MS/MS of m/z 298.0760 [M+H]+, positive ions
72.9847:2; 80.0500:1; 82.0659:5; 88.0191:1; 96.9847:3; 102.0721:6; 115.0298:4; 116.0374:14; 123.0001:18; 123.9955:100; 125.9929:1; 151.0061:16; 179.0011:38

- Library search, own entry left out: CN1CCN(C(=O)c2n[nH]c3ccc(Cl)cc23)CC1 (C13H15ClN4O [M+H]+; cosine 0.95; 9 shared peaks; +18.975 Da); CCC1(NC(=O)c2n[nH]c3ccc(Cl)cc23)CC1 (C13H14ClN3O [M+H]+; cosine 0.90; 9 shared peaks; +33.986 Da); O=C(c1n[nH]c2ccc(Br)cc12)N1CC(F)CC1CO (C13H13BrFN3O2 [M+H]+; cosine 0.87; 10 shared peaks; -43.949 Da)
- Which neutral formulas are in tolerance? C13H13ClFN3O2 (+2.3 ppm), C9H6F3N9 (-3.7 ppm), C6H15F3N3O5P (-4.8 ppm); 44 CHNOPSFCl formulas within 10 ppm
- Assigned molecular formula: C13H13ClFN3O2
- Seeing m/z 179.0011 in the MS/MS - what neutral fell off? C5H10FNO
- Please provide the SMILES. O=C(c1n[nH]c2ccc(Cl)cc12)N1CC(F)CC1CO
- Instrument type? Bruker timsTOF Pro 2
- CE: 60 eV
- Collision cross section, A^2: 165.6
